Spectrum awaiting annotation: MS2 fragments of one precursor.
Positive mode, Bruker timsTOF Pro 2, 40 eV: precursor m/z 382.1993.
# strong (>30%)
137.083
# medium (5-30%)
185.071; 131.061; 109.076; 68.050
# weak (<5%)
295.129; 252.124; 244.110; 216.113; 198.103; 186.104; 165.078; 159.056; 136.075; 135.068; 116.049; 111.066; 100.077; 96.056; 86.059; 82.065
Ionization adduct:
[M+H]+
Mass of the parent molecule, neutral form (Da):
381.1913
Precursor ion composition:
C19H24N7O2+
Peak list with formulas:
185.071 C11H9N2O+; 137.083 C6H9N4+; 131.061 C8H7N2+
Looking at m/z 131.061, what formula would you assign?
C8H7N2+
What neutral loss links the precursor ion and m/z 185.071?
C8H15N5O
Which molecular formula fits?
C19H23N7O2
Determine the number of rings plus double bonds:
12
Please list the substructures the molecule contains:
tertiary amine, benzene ring, morpholine
Predicted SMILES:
CN1Cc2nncn2CC1c1nc(-c2ccc(CN3CCOCC3)cc2)no1
